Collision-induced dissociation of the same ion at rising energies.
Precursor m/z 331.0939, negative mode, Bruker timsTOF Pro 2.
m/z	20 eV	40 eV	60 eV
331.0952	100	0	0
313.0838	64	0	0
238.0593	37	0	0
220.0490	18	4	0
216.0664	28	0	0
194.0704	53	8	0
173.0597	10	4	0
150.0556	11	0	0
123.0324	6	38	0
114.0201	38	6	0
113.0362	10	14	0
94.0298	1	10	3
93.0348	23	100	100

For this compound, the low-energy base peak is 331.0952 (C16H15N2O6-) and the high-energy base peak is 93.0348 (C6H5O-).
- which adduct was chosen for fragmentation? [M-H]-
- Note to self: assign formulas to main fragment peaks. 313.0838 C16H13N2O5-, 238.0593 C10H10N2O5-, 220.0490 C10H8N2O4-, 216.0664 C12H10NO3-, 194.0704 C9H10N2O3-, 173.0597 C11H9O2-, 150.0556 C8H8NO2-, 123.0324 C6H5NO2-
- Molecular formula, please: C16H16N2O6
- Deduced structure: NC(=O)CC(NC(=O)c1ccc(COc2ccccc2)o1)C(=O)O
